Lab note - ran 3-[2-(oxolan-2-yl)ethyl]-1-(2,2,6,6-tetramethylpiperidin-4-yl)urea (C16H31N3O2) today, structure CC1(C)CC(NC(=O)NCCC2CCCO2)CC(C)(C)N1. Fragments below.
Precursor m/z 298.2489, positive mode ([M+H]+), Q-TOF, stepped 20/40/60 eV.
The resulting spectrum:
79.0542 3
81.0698 10
84.0809 20
97.0653 5
110.0604 6
116.1074 21
123.1173 10
140.1433 3
157.1705 4
159.1133 2
183.1500 100
225.1595 2
298.2498 64
CCS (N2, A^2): 174.5
